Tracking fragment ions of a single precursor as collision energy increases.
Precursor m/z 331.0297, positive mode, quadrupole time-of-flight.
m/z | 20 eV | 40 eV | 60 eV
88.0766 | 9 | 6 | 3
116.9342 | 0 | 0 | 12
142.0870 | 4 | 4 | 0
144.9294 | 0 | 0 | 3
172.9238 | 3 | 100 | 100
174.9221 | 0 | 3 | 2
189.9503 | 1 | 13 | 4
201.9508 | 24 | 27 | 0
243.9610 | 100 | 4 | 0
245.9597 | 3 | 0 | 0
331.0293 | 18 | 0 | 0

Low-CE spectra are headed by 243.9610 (C8H7BrNO3+); high-CE spectra are headed by 172.9238 (C5H2BrO2+).
adduct: [M+H]+
fragments: 243.9610 C8H7BrNO3+, 201.9508 C6H5BrNO2+, 189.9503 C5H5BrNO2+, 172.9238 C5H2BrO2+, 116.9342 C3H2Br+
formula: C12H15BrN2O4
smiles: O=C(NCCC(=O)N1CCOCC1)c1ccc(Br)o1
